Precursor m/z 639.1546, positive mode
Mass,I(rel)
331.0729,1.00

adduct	[2M+Na]+
formula	C14H16N2O4S
instrument	Bruker timsTOF Pro 2
collision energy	20 eV
ccs	253.9
